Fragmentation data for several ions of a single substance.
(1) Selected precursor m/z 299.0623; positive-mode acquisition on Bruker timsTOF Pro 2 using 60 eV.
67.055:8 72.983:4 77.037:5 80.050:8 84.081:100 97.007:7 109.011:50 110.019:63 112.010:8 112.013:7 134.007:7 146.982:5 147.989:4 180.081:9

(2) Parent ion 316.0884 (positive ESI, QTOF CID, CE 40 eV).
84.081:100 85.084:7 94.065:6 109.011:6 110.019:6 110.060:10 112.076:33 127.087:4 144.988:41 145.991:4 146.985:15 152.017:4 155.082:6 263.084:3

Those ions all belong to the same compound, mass 315.0816 from 299.0623 as [M+H-NH3]+; 315.0811 from 316.0884 as [M+H]+.
formula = C13H18ClN3O2S
fragments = from the [M+H]+ precursor, 155.082 C7H11N2O2+, 144.988 C6H6ClS+, 112.076 C6H10NO+, 110.060 C6H8NO+, 84.081 C5H10N+
smiles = NC(=O)N1CCCC(C(=O)NCCc2ccc(Cl)s2)C1
